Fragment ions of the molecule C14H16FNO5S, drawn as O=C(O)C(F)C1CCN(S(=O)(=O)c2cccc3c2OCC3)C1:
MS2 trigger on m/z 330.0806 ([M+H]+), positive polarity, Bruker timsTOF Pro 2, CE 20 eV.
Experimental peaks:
peak	Ion m/z	INTENSITY
1	330.081	969
2	284.076	71
3	183.012	1000
4	146.062	179
5	130.067	293
6	119.050	124
CCS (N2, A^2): 164.3
